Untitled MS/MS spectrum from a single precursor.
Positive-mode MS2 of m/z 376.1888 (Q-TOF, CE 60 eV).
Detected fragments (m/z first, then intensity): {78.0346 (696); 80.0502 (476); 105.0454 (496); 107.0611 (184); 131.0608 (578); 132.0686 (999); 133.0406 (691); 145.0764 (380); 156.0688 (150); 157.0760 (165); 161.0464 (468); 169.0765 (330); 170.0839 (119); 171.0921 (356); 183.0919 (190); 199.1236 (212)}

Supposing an [M+H]+ ion, M works out to 376.1888 - 1.0073 = 375.1815 Da.
Neutral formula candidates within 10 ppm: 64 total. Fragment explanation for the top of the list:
C17H22FN7O2 -1.0 ppm, 100%
C20H21N7O +2.0 ppm, 100%
C18H26N5O2P -2.4 ppm, 100%
C19H26ClN5O -2.8 ppm, 100%
C20H29N3S2 +3.3 ppm, 89%
Equal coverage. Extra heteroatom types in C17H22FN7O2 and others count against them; C20H21N7O stands (+2.0 ppm, RDBE 14).
Assigned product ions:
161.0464 C7H5N4O+, loss of C13H17N3
132.0686 C8H8N2+, loss of C12H14N5O
131.0608 C8H7N2+, loss of C12H15N5O
80.0502 C5H6N+, loss of C15H16N6O
78.0346 C5H4N+, loss of C15H18N6O
Interpreted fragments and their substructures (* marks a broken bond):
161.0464 *C(=O)c1ccnc2c1nnn2C
132.0686 *Cc1nc2ccccc2[nH]1
131.0608 *Cc1nc2ccccc2[nH]1
80.0502 *C1CCN(*)CC1
What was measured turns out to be Cn1nnc2c(C(=O)N3CCC(Cc4nc5ccccc5[nH]4)CC3)ccnc21, i.e. C20H21N7O.
